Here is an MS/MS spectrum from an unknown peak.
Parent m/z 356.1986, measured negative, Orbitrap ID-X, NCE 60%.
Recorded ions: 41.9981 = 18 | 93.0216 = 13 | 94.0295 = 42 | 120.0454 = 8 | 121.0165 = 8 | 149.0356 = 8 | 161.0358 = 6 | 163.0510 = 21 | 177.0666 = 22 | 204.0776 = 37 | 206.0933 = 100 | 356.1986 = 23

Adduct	[M-H]-
Precursor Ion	C20H26N3O3-
Diagnostic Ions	41.9981 = cyanate
Formula	C20H27N3O3
Smiles	c1cc(C(=O)N2CCN(C(=O)C3CC3C3CCCCC3)CC2)c[nH]c1=O
